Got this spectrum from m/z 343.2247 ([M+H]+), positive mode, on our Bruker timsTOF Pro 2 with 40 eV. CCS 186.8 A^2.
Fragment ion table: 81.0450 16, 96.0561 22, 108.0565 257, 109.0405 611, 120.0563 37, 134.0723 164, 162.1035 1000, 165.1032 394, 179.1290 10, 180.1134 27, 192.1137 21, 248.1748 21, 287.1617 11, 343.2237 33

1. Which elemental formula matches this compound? C18H26N6O
2. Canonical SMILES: CCC(C)n1nc(C(=O)NC2CCCN(c3cccnn3)C2)cc1C
